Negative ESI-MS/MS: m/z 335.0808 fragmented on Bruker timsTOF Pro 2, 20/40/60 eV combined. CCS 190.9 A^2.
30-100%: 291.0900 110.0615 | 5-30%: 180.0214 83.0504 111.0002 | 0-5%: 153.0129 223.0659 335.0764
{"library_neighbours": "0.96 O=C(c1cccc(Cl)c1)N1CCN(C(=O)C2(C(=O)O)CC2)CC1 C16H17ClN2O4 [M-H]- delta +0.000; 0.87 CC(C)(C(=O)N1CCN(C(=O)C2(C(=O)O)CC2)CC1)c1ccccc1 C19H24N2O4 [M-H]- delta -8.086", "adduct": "[M-H]-", "formula": "C16H17ClN2O4", "fragments": "291.0900 C15H16ClN2O2-, 180.0214 C9H7ClNO-, 153.0129 C8H6ClO-, 111.0002 C6H4Cl-, 110.0615 C6H8NO-, 83.0504 C5H7O-", "smiles": "O=C(c1ccc(Cl)cc1)N1CCN(C(=O)C2(C(=O)O)CC2)CC1"}
